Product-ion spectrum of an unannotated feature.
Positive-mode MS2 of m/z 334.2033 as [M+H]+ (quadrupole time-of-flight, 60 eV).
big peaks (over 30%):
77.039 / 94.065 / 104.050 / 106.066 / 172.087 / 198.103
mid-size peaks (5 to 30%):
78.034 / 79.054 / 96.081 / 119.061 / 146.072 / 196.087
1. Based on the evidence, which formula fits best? C20H23N5
2. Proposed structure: Cc1cc(CN2CCCC(c3n[nH]c(-c4ccccc4)n3)C2)ccn1
